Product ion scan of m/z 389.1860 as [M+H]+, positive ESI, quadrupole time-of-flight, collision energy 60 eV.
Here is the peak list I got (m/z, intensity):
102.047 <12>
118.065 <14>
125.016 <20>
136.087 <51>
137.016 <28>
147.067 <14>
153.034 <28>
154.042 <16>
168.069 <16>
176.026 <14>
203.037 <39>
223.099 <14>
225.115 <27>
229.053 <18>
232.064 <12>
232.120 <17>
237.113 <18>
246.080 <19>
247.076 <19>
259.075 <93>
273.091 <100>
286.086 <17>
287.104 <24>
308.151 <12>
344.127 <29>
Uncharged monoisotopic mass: 388.1778
Precursor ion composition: C19H26ClN6O+
What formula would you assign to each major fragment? 344.127 C17H19ClN5O+, 273.091 C14H14ClN4+, 259.075 C13H12ClN4+, 137.016 C8H6Cl+, 136.087 C7H10N3+
Which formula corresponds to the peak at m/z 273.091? C14H14ClN4+
What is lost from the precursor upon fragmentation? C2H7N (dimethylamine or ethylamine) to 344.127
List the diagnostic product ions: 125.016 = chlorobenzyl
What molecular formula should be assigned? C19H25ClN6O
Calc. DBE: 10
Can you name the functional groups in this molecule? lactam, tertiary amine, aniline nitrogen, benzene ring, piperazine, pyrimidine, aryl chloride
Candidate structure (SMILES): CN1CCN(c2cc(NCC(c3ccc(Cl)cc3)N(C)C)ncn2)CC1=O
